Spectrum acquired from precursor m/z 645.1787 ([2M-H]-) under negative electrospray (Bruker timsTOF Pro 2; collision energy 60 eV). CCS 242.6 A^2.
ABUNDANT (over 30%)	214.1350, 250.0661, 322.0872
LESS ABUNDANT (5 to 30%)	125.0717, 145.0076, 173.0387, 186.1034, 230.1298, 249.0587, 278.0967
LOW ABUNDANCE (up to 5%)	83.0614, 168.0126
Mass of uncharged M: 323.0940
Formula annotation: C14H17N3O4S
Peak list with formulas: 278.0967 C13H16N3O2S-, 173.0387 C6H9N2O2S-, 168.0126 C7H6NO2S-, 145.0076 C4H5N2O2S-, 83.0614 C4H7N2-
Functional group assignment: carboxylic acid; sulfonamide; benzene ring; imidazole
In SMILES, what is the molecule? CCn1cc(S(=O)(=O)NCc2cccc(C(=O)O)c2)nc1C
